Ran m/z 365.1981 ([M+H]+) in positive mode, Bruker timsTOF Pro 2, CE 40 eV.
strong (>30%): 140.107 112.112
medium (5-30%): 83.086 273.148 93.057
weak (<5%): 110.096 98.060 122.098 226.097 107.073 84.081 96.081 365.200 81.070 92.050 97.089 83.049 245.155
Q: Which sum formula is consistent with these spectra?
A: C21H24N4O2
Q: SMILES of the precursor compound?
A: CC1CC(c2nc(-c3cccc(OCc4cccnc4)c3)no2)CCN1C
